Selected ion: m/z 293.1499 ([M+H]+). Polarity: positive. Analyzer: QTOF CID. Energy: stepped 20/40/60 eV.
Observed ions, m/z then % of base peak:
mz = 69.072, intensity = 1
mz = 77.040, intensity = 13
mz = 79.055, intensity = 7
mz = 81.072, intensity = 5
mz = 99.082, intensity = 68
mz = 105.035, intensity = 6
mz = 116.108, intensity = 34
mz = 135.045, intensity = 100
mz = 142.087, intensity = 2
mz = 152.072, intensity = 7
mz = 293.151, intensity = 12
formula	C15H20N2O4
smiles	C1Oc2cccc(CNC(=O)NCC3CCOCC3)c2O1
